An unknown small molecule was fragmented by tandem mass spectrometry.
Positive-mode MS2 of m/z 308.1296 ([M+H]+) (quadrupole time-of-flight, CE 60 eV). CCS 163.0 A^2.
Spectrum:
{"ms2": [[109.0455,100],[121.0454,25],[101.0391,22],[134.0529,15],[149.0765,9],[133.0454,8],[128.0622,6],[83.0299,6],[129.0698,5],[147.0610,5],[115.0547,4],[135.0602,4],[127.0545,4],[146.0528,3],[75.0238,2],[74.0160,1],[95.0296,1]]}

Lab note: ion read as [M+H]+, so M = 308.1296 - 1.0073 = 307.1223 Da.
Elemental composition C16H18FNO4 (+1.1 ppm, RDBE 8), picked from 36 formulas within 10 ppm.
Product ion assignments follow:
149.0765 C10H10F+, loss of C6H9NO4
134.0529 C9H7F+, loss of C7H12NO4
133.0454 C9H6F+, loss of C7H13NO4
128.0622 C10H8+, loss of C6H11FNO4
121.0454 C8H6F+, loss of C8H13NO4
109.0455 C7H6F+, loss of C9H13NO4; fluorobenzyl
101.0391 C8H5+, loss of C8H14FNO4
Fragment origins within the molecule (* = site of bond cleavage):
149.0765 *C1(c2cccc(F)c2)CCC1
128.0622 *c1cccc(C2(*)CCC2)c1
Best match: O=C(O)C1CN(C(=O)C2(c3cccc(F)c3)CCC2)CCO1 [C16H18FNO4]
